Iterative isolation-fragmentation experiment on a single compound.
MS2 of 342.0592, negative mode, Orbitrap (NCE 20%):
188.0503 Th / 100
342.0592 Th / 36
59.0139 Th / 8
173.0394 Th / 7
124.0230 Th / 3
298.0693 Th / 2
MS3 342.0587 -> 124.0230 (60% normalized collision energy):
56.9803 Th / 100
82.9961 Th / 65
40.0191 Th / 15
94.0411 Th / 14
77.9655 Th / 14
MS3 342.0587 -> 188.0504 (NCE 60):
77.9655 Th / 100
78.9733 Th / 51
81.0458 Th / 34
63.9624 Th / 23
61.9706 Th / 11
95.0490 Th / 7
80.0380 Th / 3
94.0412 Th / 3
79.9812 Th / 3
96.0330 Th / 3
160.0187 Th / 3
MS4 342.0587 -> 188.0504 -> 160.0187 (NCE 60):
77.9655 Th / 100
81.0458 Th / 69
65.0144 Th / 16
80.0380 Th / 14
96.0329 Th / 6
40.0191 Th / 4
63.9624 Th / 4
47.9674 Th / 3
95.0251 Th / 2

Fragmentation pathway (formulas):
C13H16N3O4S2- -(C7H10N2O4S)-> C6H6NS-
C13H16N3O4S2- -(C7H6O2S)-> C6H10N3O2S- -(C2H4)-> C4H6N3O2S-
adduct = [M-H]-
formula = C13H17N3O4S2
smiles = CCn1cc(S(=O)(=O)NC(CC(=O)O)c2ccsc2)nc1C
